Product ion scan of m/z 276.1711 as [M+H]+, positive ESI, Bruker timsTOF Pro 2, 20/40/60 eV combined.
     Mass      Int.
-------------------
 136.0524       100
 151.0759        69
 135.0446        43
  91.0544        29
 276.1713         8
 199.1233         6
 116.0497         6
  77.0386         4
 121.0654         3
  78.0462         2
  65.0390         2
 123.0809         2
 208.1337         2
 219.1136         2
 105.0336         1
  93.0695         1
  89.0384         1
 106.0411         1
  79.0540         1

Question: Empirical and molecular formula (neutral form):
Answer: C15H21N3O2
Question: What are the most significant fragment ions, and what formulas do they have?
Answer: 199.1233 C13H15N2+; 151.0759 C9H11O2+; 135.0446 C8H7O2+; 116.0497 C8H6N+; 91.0544 C7H7+
Question: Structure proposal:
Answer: COc1cccc(CNC(C)Cn2cccn2)c1OC
